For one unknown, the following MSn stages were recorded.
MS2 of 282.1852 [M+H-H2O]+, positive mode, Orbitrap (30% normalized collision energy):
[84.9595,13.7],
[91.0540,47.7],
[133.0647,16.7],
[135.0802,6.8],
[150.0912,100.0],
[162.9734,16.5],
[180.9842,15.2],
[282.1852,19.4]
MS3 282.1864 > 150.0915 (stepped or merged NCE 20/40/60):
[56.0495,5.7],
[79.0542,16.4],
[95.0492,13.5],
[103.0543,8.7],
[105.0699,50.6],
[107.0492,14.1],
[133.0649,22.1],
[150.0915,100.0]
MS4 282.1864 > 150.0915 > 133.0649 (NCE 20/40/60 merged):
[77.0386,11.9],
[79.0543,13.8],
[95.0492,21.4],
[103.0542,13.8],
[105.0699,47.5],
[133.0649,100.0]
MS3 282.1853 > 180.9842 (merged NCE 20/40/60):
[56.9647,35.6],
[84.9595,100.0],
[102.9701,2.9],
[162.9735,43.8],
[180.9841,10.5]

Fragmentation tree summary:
C19H24NO+ -(C10H12)-> C9H12NO+ -(H3N)-> C9H9O+
{"formula": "C19H25NO2", "class": "Benzenoids > Benzene and substituted derivatives > Phenylpropanes", "name": "Lopac-N-153", "smiles": "OC(c1ccc(O)cc1)C(C)NC(C)CCc1ccccc1"}
